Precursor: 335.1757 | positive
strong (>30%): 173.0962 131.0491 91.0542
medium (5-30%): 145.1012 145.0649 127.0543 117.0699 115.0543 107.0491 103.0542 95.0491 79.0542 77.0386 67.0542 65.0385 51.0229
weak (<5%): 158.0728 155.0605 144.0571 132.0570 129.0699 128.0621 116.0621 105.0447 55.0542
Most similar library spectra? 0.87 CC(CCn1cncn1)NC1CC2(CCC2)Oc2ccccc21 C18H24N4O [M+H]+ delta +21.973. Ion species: [M+H]+. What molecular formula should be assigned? C21H22N2O2. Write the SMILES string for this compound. N#Cc1ccc(OCCNC2CC3(CCC3)Oc3ccccc32)cc1. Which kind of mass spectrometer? Orbitrap ID-X, MSn scans merged into one pseudo-MS2. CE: merged NCE 15/20/40/60.
